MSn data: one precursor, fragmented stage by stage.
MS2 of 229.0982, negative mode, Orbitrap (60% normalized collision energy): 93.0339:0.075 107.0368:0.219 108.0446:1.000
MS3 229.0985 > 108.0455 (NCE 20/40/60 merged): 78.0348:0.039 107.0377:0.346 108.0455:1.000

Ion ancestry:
C13H13N2O2- -(C7H7NO)-> C6H6NO-
Adduct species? [M-H]-. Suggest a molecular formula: C13H14N2O2. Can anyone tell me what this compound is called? 2,2'-Methylenebis(4-aminophenol). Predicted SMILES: Nc1ccc(O)c(Cc2cc(N)ccc2O)c1.
